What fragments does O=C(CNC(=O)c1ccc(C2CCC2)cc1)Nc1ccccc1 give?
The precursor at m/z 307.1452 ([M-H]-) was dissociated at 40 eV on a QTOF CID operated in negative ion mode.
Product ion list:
92.0507:100% [C6H6N-] 186.0565:85% [C11H8NO2-] 142.0662:69% [C10H8N-] 103.0556:12% [C8H7-] 158.0612:10% [C10H8NO-] 279.1141:6% [C17H15N2O2-] 170.0973:5% [C12H12N-] 160.0765:4% [C10H10NO-] 261.1044:3% [C17H13N2O-]
